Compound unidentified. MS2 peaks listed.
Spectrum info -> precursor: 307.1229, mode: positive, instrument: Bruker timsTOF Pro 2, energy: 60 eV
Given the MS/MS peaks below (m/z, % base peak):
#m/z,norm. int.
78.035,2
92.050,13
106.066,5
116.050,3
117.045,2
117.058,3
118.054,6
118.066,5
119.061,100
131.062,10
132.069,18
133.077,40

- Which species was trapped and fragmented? [M+H]+
- Write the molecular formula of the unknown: C14H18N4O2S
- Compound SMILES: S(=O)(=O)(Nc1cccnc1C1CC1)c1c(C)nn(C)c1C
